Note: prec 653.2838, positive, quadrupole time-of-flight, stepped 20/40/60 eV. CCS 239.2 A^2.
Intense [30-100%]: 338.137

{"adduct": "[2M+Na]+", "formula": "C18H21NO4", "fragments": "338.137 C18H21NNaO4+"}
